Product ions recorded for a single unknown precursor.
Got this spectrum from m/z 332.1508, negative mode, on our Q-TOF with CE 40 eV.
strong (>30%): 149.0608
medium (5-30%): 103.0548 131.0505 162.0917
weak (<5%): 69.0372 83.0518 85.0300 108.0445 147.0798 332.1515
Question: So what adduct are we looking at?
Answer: [M-H]-
Question: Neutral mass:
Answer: 333.1576
Question: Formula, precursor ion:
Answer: C18H22NO5-
Question: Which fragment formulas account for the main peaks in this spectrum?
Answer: 162.0917 C10H12NO-, 149.0608 C9H9O2-, 131.0505 C9H7O-
Question: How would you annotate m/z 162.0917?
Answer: C10H12NO-
Question: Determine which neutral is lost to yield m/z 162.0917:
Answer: C8H10O4
Question: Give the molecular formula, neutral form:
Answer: C18H23NO5
Question: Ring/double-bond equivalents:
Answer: 8
Question: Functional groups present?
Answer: carboxylic acid; amide; benzene ring; morpholine
Question: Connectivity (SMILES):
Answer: CC1CN(C(=O)CCc2ccc(C(=O)O)cc2)CC2(CCOC2)O1
